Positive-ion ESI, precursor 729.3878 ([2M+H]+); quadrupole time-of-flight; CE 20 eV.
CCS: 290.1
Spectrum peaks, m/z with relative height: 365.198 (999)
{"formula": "C21H24N4O2"}
